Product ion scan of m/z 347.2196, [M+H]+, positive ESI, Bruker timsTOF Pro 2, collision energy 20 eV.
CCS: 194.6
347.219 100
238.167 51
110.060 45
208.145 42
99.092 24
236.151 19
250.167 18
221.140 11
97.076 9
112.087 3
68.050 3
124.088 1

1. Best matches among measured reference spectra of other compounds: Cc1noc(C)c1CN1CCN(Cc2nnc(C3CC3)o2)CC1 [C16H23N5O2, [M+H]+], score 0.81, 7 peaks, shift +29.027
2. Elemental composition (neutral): C17H26N6O2
3. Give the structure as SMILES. Cc1cc(NC(=O)CN2CCN(Cc3c(C)noc3C)CC2)n(C)n1
